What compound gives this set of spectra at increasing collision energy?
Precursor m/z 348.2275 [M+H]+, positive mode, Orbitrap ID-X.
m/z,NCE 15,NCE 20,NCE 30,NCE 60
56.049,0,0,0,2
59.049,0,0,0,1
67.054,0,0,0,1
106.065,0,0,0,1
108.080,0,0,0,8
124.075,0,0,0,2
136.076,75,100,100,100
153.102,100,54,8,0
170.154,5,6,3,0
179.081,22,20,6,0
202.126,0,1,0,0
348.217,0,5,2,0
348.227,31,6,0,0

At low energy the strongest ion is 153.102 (C8H13N2O+), but at high energy 136.076 (C8H10NO+) outgrows it.
{"fragments": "179.081 C9H11N2O2+; 153.102 C8H13N2O+; 136.076 C8H10NO+", "formula": "C19H29N3O3", "smiles": "Cc1ccc(CNC(=O)NC2CCC3(CCOCC3)CC2)c(=O)n1C"}
